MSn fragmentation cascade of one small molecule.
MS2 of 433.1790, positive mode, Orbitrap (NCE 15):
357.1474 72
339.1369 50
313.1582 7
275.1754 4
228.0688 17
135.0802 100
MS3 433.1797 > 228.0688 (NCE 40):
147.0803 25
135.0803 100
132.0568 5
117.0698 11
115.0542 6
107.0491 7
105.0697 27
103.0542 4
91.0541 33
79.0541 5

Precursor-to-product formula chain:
C22H29N2O5S+ -(C12H15NO2)-> C10H14NO3S+
1. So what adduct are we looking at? [M+H]+
2. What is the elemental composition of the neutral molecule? C22H28N2O5S
3. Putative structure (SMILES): COc1ccc(CCS(=O)(=O)NCC2CCN(C(=O)Oc3ccccc3)CC2)cc1
